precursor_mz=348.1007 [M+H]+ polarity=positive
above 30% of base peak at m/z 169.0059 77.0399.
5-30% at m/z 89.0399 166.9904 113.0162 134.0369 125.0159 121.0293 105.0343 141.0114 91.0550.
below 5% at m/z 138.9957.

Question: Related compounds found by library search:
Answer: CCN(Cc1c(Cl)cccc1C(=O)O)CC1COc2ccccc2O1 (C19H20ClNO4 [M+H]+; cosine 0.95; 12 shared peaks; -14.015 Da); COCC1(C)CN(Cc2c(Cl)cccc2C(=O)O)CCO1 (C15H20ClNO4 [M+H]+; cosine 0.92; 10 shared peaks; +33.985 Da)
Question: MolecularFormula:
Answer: C18H18ClNO4
Question: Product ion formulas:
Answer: 169.0059 C8H6ClO2+, 166.9904 C8H4ClO2+, 113.0162 C6H6Cl+, 89.0399 C7H5+, 77.0399 C6H5+
Question: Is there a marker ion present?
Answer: 125.0159 = chlorobenzyl, 105.0343 = benzoyl, 91.0550 = benzyl/tropylium, 77.0399 = phenyl
Question: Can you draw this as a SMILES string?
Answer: CN(Cc1c(Cl)cccc1C(=O)O)CC1COc2ccccc2O1
Question: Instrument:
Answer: Bruker timsTOF Pro 2
Question: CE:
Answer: 60 eV
Question: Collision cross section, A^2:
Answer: 166.6
